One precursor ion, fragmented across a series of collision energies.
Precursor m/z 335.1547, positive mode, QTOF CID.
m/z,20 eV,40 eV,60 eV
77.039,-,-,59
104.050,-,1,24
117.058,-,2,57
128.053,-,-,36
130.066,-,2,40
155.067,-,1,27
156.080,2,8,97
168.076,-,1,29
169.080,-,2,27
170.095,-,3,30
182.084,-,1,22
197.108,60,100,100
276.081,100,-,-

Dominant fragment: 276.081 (C13H14N3O2S+) at low energy, 197.108 (C13H13N2+) at high energy.
Adduct	[M+H]+
Formula	C16H22N4O2S
Smiles	CCN(C)S(=O)(=O)NCc1nn(-c2ccccc2)c2c1CCC2
